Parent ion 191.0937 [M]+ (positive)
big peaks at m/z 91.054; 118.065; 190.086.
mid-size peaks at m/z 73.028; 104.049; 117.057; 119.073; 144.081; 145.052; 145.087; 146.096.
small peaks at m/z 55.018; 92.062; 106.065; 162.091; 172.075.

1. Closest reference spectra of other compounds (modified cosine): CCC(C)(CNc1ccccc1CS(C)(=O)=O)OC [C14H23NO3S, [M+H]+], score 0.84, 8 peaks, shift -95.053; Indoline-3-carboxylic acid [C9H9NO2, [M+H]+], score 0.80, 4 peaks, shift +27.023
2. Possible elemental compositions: C11H13NO2 (-2.0 ppm), C6H14ClN5 (+2.5 ppm)
3. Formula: C11H13NO2
4. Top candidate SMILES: O=C(O)C1CCN(c2ccccc2)C1
5. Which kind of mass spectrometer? Orbitrap ID-X
6. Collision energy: NCE 45%
